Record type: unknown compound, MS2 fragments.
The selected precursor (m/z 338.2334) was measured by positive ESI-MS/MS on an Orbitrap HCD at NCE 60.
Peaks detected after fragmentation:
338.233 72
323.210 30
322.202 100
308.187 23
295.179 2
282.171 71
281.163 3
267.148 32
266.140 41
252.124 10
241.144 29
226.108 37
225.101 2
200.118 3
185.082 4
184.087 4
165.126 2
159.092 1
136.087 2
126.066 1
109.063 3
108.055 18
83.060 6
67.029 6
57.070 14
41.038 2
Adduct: [M+H]+
Neutral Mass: 337.2266
Precursor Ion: C20H28N5+
Neutral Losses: C4H8 (butene) to 282.171
Diagnostic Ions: 57.070 = butyl cation
Formula: C20H27N5
Groups: aniline nitrogen, benzene ring, pyrimidine
Name: N-butyl-2-(4-tert-butylphenyl)-5-methyl-[1,2,4]triazolo[1,5-a]pyrimidin-7-amine
Smiles: CCCCNc1cc(C)nc2nc(-c3ccc(C(C)(C)C)cc3)nn12
